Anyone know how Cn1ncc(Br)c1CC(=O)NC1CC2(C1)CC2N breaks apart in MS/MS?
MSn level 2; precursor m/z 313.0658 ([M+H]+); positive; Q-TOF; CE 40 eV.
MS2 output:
masses = [77.039, 79.055, 81.058, 84.081, 94.067, 95.061, 96.081, 122.048, 172.971, 174.986, 200.966, 284.041];
heights = [12.3, 8.1, 4.9, 19.2, 6.5, 5.9, 24.5, 24.1, 100.0, 9.0, 49.0, 8.1];
